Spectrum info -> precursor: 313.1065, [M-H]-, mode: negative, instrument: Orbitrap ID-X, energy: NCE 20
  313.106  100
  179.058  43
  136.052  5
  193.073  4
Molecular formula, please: C14H14N6O3
Give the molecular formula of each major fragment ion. 193.073 C8H9N4O2-, 179.058 C7H7N4O2-
Translate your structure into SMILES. Cn1c(=O)c2c(ncn2CC(=O)Nc2ccncc2)n(C)c1=O
